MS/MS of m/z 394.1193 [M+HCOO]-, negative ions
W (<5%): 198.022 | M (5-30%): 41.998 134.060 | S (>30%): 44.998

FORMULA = C15H19N5O3S
DIAGNOSTIC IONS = 41.998 = cyanate
NAME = 2-methyl-5-{[2-(4-methyl-4H-1,2,4-triazol-3-yl)pyrrolidin-1-yl]sulfonyl}benzamide
SMILES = Cc1ccc(S(=O)(=O)N2CCCC2c2nncn2C)cc1C(N)=O
INSTRUMENT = Orbitrap ID-X
COLLISION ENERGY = NCE 60
